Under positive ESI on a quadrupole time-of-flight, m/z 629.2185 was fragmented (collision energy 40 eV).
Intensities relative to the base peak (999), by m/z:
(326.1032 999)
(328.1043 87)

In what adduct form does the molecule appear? [2M+Na]+. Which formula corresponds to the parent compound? C13H21NO5S.
